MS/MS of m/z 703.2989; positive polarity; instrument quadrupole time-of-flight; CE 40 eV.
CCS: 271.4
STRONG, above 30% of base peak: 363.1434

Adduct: [2M+Na]+
Formula: C18H20N4O3
Fragments: 363.1434 C18H20N4NaO3+
